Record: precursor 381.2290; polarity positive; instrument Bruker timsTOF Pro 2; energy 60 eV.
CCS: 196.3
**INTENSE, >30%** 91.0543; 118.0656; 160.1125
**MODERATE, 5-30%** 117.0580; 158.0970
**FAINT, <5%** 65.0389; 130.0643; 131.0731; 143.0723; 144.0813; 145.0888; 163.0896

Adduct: [M+H]+
Formula: C22H28N4O2
Smiles: CN(Cc1ccccc1N1CCCC1)C(=O)c1cc(N2CCOCC2)ccn1
